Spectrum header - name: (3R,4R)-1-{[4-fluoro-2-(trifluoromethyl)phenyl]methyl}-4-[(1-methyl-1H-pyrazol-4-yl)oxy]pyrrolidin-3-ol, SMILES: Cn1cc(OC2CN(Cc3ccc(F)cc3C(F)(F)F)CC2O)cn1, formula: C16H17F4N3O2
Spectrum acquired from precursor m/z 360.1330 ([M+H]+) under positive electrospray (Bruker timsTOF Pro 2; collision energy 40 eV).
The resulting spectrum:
127.035;4 = C7H5F2+
177.033;100
206.059;16 = C9H8F4N+
244.074;3 = C12H10F4N+
246.090;11 = C12H12F4N+
Collision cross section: 177.7
